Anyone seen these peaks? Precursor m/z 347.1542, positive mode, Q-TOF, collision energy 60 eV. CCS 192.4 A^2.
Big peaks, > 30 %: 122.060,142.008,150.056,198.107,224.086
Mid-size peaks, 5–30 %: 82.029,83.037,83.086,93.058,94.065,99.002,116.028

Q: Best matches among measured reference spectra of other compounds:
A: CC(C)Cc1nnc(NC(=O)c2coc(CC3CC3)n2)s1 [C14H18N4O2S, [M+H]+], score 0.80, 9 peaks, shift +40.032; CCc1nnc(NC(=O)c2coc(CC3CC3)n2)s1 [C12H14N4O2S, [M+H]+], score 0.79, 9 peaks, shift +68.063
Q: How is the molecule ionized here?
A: [M+H]+
Q: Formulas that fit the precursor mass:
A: C12H25F2N2O5P (0.0 ppm), C11H21F3N4O5 (+1.5 ppm), C17H22N4O2S (+1.7 ppm), C14H23F5N2S (-9.5 ppm); 70 CHNOPSFCl formulas within 10 ppm
Q: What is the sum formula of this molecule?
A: C17H22N4O2S
Q: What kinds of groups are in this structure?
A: amide
Q: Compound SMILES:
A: O=C(Nc1nnc(CC2CCCCC2)s1)c1coc(CC2CC2)n1
